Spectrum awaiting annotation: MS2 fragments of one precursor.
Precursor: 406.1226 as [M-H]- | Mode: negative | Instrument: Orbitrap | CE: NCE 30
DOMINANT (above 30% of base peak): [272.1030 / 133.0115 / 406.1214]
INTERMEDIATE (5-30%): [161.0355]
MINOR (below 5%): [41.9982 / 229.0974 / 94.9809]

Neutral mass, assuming [M-H]-: 406.1226 + 1.0073 = 407.1299 Da.
Formula: C22H21N3O3S, -1.2 ppm, RDBE 14 (one of 78 candidates at 5 ppm).
So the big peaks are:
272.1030 C14H14N3O3-, loss of C8H6S
161.0355 C8H5N2O2-, loss of C14H15NOS
133.0115 C8H5S-, loss of C14H15N3O3
Class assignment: Organoheterocyclic compounds > Benzothiophenes > 1-benzothiophenes
The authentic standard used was ANA-12, C22H21N3O3S, SMILES O=C(Nc1ccccc1C(=O)NC1CCCCNC1=O)c1cc2ccccc2s1.
